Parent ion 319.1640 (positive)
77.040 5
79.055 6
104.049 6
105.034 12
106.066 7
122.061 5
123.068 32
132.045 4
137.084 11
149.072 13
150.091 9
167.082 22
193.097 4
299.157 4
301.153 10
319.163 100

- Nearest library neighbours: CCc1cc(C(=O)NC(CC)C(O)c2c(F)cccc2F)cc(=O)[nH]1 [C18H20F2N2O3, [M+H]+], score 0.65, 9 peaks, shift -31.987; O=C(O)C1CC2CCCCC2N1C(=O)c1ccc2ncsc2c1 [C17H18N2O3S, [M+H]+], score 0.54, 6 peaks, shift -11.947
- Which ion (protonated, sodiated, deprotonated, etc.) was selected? [M+H]+
- Candidate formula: C15H21F3N2O2
- Composition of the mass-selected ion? C15H22F3N2O2+
- Fragment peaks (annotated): 301.153 C15H20F3N2O+, 299.157 C15H21F2N2O2+, 193.097 C10H13N2O2+, 167.082 C8H11N2O2+, 123.068 C7H9NO+, 105.034 C7H5O+, 104.049 C7H6N+
- Losses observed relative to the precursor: H2O (water) to 301.153; FH (hydrogen fluoride) to 299.157
- Number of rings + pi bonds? 5
- Functional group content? amide; pyridine; trifluoromethyl
- SMILES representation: CCc1cc(C(=O)NC(CC(C)(C)C)C(F)(F)F)cc(=O)[nH]1
- Instrument: Bruker timsTOF Pro 2
- CE: 40 eV
